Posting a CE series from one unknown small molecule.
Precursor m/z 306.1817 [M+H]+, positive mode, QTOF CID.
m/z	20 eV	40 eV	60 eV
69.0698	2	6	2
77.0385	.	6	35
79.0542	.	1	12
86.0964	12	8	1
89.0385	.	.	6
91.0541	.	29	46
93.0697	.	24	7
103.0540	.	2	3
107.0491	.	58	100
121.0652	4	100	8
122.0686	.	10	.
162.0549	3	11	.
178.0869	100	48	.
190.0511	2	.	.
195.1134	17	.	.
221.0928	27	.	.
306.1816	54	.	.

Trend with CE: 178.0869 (C10H12NO2+) dominant early, 107.0491 (C7H7O+) dominant late.
{"formula": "C16H23N3O3", "smiles": "CNC(=O)COc1cccc(CNC(=O)NCC2CC2C)c1"}
